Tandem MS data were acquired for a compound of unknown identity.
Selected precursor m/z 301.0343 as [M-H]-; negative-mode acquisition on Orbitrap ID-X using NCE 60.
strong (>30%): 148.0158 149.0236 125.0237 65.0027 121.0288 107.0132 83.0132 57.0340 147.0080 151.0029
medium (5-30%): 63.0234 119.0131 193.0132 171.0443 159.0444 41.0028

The [M-H]- assignment implies a neutral mass of 301.0343 + 1.0073 = 302.0416 Da.
Candidates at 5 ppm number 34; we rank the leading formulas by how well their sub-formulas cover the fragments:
C9H11N4O6P -0.1 ppm, 100%
C7H13F2N4O3PS +0.6 ppm, 100%
C13H12F2O4S -2.8 ppm, 100%
C15H10O7 -3.6 ppm, 100%
C13H9F3O5 +4.5 ppm, 100%
Candidate C15H10O7 preferred (-3.6 ppm, RDBE 11); candidates such as C13H9F3O5 achieve the same coverage only with more heteroatom kinds.
Taking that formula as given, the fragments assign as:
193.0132 C9H5O5-, loss of C6H4O2
151.0029 C7H3O4-, loss of C8H6O3; flavonoid A-ring RDA ion (1,3A-)
149.0236 C8H5O3-, loss of C7H4O4
148.0158 C8H4O3-, loss of C7H5O4
147.0080 C8H3O3-, loss of C7H6O4
107.0132 C6H3O2-, loss of C9H6O5
63.0234 C5H3-, loss of C10H6O7
Possible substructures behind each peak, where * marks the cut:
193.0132 *c1oc2cc(O)cc(O)c2c(=O)c1O
107.0132 *c1c(O)cccc1O
What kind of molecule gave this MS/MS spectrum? Phenylpropanoids and polyketides > Flavonoids
Best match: Viscidulin I (C15H10O7), SMILES O=c1c(O)c(-c2c(O)cccc2O)oc2cc(O)cc(O)c12
